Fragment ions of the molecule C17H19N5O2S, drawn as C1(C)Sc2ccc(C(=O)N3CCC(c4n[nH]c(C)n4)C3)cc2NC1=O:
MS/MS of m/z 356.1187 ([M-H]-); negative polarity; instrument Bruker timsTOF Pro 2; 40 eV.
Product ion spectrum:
108.057 114 C5H6N3-
122.073 999 C6H8N3-
144.045 118 C9H6NO-
145.053 94 C7H5N4-
149.083 189 C7H9N4-
151.099 708 C7H11N4-
199.051 127 C11H7N2O2-
233.038 187 C11H9N2O2S-
253.110 551 C14H13N4O-
302.106 120 C14H16N5OS-
312.091 137 C15H14N5OS-
322.131 378 C17H16N5O2-
328.122 291 C16H18N5OS-
338.107 123 C17H16N5OS-
341.096 94 C16H15N5O2S-
356.120 544 C17H18N5O2S-
Collision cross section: 181.6
